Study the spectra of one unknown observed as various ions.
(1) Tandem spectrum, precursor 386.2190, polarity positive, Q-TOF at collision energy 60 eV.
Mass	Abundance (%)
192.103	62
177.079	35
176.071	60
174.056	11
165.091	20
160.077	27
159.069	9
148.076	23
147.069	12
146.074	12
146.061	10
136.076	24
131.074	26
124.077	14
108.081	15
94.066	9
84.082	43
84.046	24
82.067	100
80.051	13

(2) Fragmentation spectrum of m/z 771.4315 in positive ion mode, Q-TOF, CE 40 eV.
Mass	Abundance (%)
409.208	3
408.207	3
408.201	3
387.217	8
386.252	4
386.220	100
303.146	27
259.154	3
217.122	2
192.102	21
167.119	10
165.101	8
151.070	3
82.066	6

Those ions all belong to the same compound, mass 385.2117 from 386.2190 as [M+H]+; 385.2121 from 771.4315 as [2M+H]+.
{"formula": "C20H27N5O3", "fragments": "from the [2M+H]+ precursor, 386.220 C20H28N5O3+, 303.146 C15H19N4O3+, 192.102 C11H14NO2+, 82.066 C5H8N+", "smiles": "C1Cc2cc(OC)c(OC)cc2CN1C(=O)c1nnn(C2CCNCC2)c1C", "name": "6,7-dimethoxy-2-[5-methyl-1-(piperidin-4-yl)-1H-1,2,3-triazole-4-carbonyl]-1,2,3,4-tetrahydroisoquinoline"}
